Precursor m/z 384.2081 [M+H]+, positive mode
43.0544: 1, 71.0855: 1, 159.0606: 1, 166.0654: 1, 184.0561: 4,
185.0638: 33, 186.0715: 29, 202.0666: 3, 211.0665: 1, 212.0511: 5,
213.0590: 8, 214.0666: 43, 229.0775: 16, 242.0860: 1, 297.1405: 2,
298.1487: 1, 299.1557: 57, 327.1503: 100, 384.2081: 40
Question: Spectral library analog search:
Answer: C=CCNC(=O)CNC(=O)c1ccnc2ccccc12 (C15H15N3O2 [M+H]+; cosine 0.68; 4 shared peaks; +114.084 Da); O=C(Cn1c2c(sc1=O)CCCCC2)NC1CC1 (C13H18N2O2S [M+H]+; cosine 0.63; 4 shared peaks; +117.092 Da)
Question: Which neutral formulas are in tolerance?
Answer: C22H26FN3O2 (-0.2 ppm), C12H24F3N9O2 (+0.8 ppm), C13H29N5O8 (-2.1 ppm), C20H31FNO3P (-4.5 ppm); 28 CHNOPSFCl formulas within 5 ppm
Question: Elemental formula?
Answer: C22H26FN3O2
Question: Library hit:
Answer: Losmapimod
Question: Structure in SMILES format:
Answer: C(C)(C)(C)CNC(=O)c1ccc(-c2cc(C(=O)NC3CC3)cc(F)c2C)nc1
Question: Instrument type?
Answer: Orbitrap ID-X
Question: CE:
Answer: stepped or merged NCE 20/45/60
